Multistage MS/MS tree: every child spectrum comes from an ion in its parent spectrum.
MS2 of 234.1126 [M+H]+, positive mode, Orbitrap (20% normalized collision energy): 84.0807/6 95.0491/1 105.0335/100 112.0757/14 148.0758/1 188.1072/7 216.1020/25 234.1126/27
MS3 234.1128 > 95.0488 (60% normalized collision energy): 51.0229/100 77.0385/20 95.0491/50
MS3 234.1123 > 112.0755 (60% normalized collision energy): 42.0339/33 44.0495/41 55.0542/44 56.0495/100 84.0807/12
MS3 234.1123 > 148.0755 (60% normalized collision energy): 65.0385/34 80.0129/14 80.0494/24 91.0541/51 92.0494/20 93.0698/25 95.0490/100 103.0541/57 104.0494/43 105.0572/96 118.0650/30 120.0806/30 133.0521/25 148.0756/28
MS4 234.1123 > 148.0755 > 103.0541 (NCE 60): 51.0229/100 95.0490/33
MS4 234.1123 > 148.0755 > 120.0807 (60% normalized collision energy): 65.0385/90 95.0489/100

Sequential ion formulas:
C13H16NO3+ -(C7H9NO2)-> C6H7O+
C13H16NO3+ -(C7H6O2)-> C6H10NO+
C13H16NO3+ -(C4H6O2)-> C9H10NO+ -(CH3NO)-> C8H7+
C13H16NO3+ -(C4H6O2)-> C9H10NO+ -(CO)-> C8H10N+
{"formula": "C13H15NO3", "smiles": "c1ccccc1C(=O)N1CCCC(C(=O)O)C1"}
